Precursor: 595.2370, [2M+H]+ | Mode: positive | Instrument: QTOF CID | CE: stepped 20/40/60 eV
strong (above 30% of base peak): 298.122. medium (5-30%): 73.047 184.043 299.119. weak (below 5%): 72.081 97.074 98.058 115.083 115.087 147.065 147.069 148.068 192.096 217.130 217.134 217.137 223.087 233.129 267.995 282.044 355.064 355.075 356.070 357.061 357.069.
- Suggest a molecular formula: C13H19N3O3S
- Determine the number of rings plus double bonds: 6
- Structure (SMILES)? O=S(N)(=O)c1ccc(C(C)NC(=O)N2CCCC2)cc1
